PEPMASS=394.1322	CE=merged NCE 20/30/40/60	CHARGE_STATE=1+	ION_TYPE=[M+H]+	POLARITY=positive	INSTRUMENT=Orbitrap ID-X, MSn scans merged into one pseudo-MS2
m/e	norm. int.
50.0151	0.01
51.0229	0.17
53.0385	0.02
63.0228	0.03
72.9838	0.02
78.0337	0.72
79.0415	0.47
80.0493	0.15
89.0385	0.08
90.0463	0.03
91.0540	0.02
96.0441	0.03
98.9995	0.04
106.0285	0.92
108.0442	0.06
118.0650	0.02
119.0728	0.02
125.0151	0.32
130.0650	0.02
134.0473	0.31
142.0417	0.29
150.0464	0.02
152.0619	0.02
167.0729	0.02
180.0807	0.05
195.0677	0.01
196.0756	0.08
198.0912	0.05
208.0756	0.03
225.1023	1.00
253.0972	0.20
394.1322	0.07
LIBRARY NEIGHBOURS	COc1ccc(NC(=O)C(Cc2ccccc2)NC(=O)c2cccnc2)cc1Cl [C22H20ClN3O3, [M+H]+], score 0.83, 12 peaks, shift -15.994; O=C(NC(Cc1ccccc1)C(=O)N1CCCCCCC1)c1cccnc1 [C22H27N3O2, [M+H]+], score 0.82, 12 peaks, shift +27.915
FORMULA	C22H20ClN3O2
SMILES	O=C(NC(Cc1ccccc1)C(=O)NCc1ccccc1Cl)c1cccnc1
